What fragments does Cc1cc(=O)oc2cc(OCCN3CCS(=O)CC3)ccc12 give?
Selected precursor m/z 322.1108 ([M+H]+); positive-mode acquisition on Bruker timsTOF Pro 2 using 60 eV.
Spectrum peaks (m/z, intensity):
77.0055 100
103.0541 48
70.0652 48
88.0215 39
177.0545 35
91.0544 31
77.0382 20
116.0548 20
105.0705 18
121.0648 18
119.0863 13
79.0542 11
146.0638 10
115.0538 10
132.0573 10
175.0757 9
102.0380 9
147.0817 8
82.0648 8
131.0491 7
Ion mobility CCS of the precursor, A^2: 181.9
